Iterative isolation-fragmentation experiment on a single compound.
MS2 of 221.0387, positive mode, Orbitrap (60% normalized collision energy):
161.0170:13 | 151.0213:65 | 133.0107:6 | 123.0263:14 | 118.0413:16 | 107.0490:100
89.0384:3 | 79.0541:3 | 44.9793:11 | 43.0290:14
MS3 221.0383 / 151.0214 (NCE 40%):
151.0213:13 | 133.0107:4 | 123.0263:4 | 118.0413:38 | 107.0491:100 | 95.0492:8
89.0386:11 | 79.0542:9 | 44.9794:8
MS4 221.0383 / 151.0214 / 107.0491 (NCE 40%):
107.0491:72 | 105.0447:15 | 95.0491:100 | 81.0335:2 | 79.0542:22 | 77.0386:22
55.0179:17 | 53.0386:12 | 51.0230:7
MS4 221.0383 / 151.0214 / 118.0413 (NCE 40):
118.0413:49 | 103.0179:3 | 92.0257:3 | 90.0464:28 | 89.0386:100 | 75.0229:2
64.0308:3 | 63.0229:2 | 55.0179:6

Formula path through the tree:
C10H9N2O2S+, minus C2H2N2O gives C8H7OS+, minus CS gives C7H7O+
C10H9N2O2S+, minus C2H2N2O gives C8H7OS+, minus HS gives C8H6O+
Which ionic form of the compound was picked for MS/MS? [M+H]+. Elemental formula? C10H8N2O2S. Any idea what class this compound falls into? 1-hydroxy-2-unsubstituted benzenoids. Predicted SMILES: NC1=NC(=O)C(=Cc2ccc(O)cc2)S1.
